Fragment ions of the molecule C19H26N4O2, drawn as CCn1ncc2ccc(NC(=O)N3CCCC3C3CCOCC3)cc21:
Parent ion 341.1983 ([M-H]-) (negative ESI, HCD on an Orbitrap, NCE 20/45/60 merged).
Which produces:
41.9981 = 5 CNO-; 131.0482 = 19 C7H5N3-; 158.0353 = 26 C8H4N3O-; 160.0873 = 43 C9H10N3-; 186.0665 = 8 C10H8N3O-; 257.0959 = 5;
341.1978 = 100 C19H25N4O2-
